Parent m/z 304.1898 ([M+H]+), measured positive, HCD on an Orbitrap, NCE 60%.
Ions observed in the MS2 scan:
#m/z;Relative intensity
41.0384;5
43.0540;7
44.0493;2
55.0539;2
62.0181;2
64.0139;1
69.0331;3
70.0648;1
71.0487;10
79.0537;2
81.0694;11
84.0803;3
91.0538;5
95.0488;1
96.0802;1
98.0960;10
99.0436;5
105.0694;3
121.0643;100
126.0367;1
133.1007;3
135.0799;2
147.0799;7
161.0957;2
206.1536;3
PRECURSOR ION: C18H26NO3+
DIAGNOSTIC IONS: 91.0538 = benzyl/tropylium
FORMULA: C18H25NO3
SMILES: C1COCC1C(=O)N1CCCCC(c2ccc(OC)cc2)C1
